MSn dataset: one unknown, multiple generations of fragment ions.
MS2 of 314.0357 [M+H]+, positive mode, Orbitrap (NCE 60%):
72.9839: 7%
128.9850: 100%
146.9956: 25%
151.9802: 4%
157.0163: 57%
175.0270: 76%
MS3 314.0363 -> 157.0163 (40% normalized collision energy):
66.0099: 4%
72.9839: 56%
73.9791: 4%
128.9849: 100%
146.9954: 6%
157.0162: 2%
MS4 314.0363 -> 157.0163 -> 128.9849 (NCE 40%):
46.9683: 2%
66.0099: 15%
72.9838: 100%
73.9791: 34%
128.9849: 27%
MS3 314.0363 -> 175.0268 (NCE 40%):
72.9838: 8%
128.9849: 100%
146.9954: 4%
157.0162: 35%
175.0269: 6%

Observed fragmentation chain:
C12H13ClN3O3S+ -(C6H7NO2S)-> C6H6ClN2O+ -(C2H4)-> C4H2ClN2O+
formula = C12H12ClN3O3S
smiles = CCn1cc(Cl)c(C(=O)Nc2ccsc2C(=O)OC)n1
